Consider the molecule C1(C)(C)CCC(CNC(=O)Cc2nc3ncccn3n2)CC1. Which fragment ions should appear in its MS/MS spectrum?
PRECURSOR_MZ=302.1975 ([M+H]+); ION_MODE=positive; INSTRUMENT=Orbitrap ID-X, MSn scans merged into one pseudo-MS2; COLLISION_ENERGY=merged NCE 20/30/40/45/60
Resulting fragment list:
| m/z | rel. int. |
|---|---|
| 55.054 | 9 |
| 69.070 | 38 |
| 83.085 | 12 |
| 97.040 | 57 |
| 106.040 | 33 |
| 151.061 | 70 |
| 160.062 | 69 |
| 161.046 | 35 |
| 302.198 | 100 |
